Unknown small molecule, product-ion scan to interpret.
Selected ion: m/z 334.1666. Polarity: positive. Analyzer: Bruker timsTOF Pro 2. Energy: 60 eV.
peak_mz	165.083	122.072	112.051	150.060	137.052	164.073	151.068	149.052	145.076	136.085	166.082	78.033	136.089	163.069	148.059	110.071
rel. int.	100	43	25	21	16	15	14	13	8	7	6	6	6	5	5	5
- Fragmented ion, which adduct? [M+H]+
- Computed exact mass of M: 333.1601
- Precursor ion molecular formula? C16H21FN5O2+
- Assign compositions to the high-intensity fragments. 165.083 C9H10FN2+, 151.068 C8H8FN2+, 150.060 C8H7FN2+, 149.052 C8H6FN2+, 145.076 C9H9N2+
- Looking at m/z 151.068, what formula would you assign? C8H8FN2+
- The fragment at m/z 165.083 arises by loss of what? C7H11N3O2
- Give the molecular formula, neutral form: C16H20FN5O2
- RDBE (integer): 9
- What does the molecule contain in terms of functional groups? amide, aniline nitrogen, benzene ring, aryl fluoride
- What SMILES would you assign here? CCCN1CCN(C(=O)Cn2ncn(C)c2=O)c2cc(F)ccc21
